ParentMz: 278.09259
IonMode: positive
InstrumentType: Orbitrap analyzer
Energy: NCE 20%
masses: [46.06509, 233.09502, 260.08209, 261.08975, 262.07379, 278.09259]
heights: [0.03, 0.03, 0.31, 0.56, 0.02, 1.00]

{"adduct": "[M+H]+", "formula": "C16H11N3O2", "smiles": "O=Nc1c(-c2c(O)[nH]c3ccccc23)[nH]c2ccccc12", "name": "INDIRUBIN-3'-MONOXIME"}
